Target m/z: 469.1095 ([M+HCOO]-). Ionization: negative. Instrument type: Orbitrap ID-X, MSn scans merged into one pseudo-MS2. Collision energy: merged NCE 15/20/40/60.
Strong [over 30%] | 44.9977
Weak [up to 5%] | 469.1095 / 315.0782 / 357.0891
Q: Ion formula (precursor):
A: C22H26ClO7S-
Q: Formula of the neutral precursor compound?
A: C21H25ClO5S
Q: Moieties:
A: alcohol, thioether, benzene ring, aryl chloride
Q: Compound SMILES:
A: CCOc1ccc(Cc2cc(C3OC(SC)C(O)C(O)C3O)ccc2Cl)cc1
Q: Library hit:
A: Sotagliflozin
